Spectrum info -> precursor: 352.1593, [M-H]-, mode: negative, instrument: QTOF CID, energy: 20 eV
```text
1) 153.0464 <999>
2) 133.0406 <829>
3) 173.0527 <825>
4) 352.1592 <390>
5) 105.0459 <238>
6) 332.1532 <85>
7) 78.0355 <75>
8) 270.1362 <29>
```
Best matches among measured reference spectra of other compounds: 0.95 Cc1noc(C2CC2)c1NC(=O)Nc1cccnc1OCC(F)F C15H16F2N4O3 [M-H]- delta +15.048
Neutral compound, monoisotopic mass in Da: 353.1663
Give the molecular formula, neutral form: C16H21F2N5O2
Suggested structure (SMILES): Cc1nn(C)c(C)c1CCNC(=O)Nc1cccnc1OCC(F)F
